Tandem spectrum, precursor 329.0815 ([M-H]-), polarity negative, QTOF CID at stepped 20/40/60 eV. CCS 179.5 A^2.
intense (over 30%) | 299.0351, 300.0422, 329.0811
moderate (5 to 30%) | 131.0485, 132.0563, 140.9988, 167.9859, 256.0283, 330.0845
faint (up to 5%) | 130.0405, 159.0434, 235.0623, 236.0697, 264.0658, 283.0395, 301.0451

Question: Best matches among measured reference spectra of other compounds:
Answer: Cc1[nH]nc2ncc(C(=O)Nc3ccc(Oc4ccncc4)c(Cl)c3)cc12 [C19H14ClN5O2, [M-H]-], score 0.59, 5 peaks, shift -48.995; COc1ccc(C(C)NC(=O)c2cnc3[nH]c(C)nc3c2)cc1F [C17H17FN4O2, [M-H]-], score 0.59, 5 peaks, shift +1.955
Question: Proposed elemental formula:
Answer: C16H15ClN4O2
Question: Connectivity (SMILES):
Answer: CCOc1c(Cl)cccc1NC(=O)c1cnc2[nH]c(C)nc2c1
